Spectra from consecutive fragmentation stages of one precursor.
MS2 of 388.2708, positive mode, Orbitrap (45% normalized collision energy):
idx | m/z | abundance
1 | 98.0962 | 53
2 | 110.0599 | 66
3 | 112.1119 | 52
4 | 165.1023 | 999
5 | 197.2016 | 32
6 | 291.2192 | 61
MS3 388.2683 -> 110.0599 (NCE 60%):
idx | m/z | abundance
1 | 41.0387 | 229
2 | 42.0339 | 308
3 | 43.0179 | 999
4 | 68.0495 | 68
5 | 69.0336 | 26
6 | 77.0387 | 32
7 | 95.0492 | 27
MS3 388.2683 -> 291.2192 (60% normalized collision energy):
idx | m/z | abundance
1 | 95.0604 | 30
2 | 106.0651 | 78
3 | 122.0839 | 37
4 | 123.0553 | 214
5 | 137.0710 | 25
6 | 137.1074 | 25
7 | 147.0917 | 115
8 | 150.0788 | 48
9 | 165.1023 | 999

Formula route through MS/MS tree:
C21H34N5O2+ -(C15H26N4O)-> C6H8NO+
C21H34N5O2+ -(C5H7NO)-> C16H27N4O+
{"adduct": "[M+H]+", "formula": "C21H33N5O2", "smiles": "Cc1nc(CN2CCC(CNC(=O)c3cn(C)nc3C(C)(C)C)CC2)oc1C"}
